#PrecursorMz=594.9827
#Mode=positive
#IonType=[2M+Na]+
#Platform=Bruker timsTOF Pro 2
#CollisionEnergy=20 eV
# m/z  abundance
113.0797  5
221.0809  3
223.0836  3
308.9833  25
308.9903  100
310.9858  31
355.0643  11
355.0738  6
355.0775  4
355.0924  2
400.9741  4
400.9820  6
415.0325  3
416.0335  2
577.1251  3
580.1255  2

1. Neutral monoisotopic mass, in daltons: 285.9979
2. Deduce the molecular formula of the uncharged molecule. C11H8ClFN2O2S
